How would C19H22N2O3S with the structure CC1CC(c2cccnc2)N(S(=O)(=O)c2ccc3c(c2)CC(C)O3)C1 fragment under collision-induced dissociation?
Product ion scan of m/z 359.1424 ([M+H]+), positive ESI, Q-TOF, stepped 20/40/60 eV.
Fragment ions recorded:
359.1438/1.000
120.0685/0.369
119.0607/0.358
161.1077/0.125
133.0675/0.093
93.0577/0.075
197.0271/0.070
Collision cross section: 190.1
